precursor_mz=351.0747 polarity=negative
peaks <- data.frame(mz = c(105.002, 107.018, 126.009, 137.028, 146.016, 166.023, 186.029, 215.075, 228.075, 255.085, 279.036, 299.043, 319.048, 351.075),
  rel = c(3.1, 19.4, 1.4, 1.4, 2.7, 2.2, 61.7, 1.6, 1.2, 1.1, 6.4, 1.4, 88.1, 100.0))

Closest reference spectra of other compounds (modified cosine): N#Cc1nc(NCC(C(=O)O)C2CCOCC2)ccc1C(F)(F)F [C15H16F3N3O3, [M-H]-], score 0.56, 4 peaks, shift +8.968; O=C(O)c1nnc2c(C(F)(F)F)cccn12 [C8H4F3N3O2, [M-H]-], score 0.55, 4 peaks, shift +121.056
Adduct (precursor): [M-H]-
Formulas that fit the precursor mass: C12H15F3N4O3S (+0.8 ppm), C10H17F5N4S2 (+1.4 ppm), C13H17FO10 (+4.0 ppm); 124 CHNOPSFCl formulas within 10 ppm
Empirical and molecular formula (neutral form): C12H15F3N4O3S
Molecular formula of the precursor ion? C12H14F3N4O3S-
Annotated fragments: 319.048 C11H10F3N4O2S-, 279.036 C11H8FN4O2S-, 186.029 C7H3F3N3-, 105.002 C3H5O2S-
Name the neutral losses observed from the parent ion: CH4O (methanol) to 319.048
SMILES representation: COC(C)CS(=O)(=O)NCc1nnc2ccc(C(F)(F)F)cn12
MS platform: Bruker timsTOF Pro 2
Which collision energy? 20 eV
CCS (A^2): 172.3
